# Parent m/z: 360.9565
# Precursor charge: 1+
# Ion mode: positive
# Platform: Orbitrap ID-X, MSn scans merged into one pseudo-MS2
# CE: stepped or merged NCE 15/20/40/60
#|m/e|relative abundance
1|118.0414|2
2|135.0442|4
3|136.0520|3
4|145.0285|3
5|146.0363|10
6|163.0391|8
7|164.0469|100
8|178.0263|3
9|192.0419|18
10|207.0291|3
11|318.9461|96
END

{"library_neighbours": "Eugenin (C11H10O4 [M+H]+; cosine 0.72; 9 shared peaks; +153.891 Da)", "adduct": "[M+H]+", "formula": "C12H9IO5", "fragments": "318.9461 C10H8IO4+; 192.0419 C10H8O4+; 164.0469 C9H8O3+; 163.0391 C9H7O3+; 146.0363 C9H6O2+", "smiles": "CC(=O)Oc1cc(O)c(I)c2oc(C)cc(=O)c12"}
